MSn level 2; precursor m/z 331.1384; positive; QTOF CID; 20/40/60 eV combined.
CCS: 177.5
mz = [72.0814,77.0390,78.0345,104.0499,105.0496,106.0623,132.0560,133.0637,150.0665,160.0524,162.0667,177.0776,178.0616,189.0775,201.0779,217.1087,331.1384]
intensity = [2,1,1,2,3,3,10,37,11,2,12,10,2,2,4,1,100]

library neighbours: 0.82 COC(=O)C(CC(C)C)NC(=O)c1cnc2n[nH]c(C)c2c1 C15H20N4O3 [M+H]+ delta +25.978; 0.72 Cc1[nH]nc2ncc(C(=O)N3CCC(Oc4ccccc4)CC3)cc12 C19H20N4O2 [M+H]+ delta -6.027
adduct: [M+H]+
formula: C14H17F3N4O2
fragments: 177.0776 C8H9N4O+; 162.0667 C8H8N3O+; 132.0560 C7H6N3+
smiles: c1nc2n[nH]c(C)c2cc1C(=O)NC(C(C)C)C(O)C(F)(F)F
name: 3-methyl-N-[(2S,3S)-1,1,1-trifluoro-2-hydroxy-4-methylpentan-3-yl]-2H-pyrazolo[3,4-b]pyridine-5-carboxamide
